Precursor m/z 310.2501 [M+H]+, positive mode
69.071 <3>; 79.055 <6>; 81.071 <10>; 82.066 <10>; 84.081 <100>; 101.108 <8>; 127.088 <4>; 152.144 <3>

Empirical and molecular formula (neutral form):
C17H31N3O2
Compound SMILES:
CC(C)=CCN1CCC(NC(=O)NC(C)(CO)C2CC2)CC1
Instrument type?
Bruker timsTOF Pro 2
CE:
60 eV
CCS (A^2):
180.1
